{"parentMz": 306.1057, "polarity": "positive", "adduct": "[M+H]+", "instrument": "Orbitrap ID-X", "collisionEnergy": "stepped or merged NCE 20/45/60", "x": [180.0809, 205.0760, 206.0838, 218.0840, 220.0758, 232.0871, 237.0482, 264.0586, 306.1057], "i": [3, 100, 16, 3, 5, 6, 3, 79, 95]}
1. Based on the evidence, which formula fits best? C18H15N3S
2. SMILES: CCCSc1nnc2c3ccccc3c3ccccc3c2n1
